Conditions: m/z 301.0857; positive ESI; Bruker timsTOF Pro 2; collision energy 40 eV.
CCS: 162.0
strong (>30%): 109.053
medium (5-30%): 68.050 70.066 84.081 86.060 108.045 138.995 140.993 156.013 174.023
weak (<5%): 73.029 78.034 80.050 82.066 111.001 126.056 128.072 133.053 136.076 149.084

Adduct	[M+H]+
Candidate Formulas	C10H10F2N6O3 (+0.6 ppm), C12H16N2O5S (+1.4 ppm), C13H17FN2OS2 (+6.0 ppm), C10H13ClF4N4 (+6.5 ppm), C16H16N2S2 (+9.8 ppm); 59 CHNOPSFCl formulas within 10 ppm
Formula	C12H16N2O5S
Smiles	c1(S(=O)(=O)N(CCC(=O)O)C2CC2)cncc(OC)c1
